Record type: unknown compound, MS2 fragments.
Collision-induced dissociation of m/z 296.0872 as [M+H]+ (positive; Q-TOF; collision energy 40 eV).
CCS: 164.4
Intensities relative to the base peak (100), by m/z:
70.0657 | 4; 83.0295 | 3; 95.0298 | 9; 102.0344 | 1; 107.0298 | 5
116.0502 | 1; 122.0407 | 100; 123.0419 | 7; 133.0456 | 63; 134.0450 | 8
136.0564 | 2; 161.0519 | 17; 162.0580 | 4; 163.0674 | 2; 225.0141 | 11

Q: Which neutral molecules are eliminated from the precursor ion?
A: C4H9N (pyrrolidine) to 225.0141
Q: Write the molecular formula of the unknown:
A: C13H14FN3O2S
Q: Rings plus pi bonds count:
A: 8
Q: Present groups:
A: sulfonamide, benzene ring, pyrrolidine, pyrazole, aryl fluoride
Q: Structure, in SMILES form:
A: O=S(=O)(c1cnn(-c2ccccc2F)c1)N1CCCC1
